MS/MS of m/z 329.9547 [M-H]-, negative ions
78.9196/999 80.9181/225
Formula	C10H10BrN3O3S
Fragments	78.9196 Br-
Smiles	Cc1nc(NS(=O)(=O)c2cc(Br)ccc2C)no1
Name	5-bromo-2-methyl-N-(5-methyl-1,2,4-oxadiazol-3-yl)benzene-1-sulfonamide
Instrument	Bruker timsTOF Pro 2
Collision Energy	60 eV
Ccs	160.8
